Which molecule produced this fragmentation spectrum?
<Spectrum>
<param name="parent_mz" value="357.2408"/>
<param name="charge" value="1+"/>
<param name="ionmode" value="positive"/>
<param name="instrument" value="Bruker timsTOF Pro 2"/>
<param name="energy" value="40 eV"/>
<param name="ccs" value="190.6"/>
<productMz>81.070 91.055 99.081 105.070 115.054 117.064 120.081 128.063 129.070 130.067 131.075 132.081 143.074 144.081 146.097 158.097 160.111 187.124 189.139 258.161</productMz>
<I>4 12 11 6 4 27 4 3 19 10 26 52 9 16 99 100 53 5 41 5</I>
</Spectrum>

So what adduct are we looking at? [M+H]+
Neutral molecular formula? C19H28N6O
Connectivity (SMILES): CN1CCC(NCc2nnnn2CC2CCOCC2)C1c1ccccc1
